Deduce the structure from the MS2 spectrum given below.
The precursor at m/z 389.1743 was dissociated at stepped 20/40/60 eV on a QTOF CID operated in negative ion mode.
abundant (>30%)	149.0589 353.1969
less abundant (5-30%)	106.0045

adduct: [M+Cl]-
formula: C20H26N4O2
groups: tertiary amine, aniline nitrogen, nitrile, benzene ring, morpholine
smiles: Cc1ccc(C(CNc2oc(C(C)C)nc2C#N)N2CCOCC2)cc1
name: 5-{[2-(4-methylphenyl)-2-(morpholin-4-yl)ethyl]amino}-2-(propan-2-yl)-1,3-oxazole-4-carbonitrile
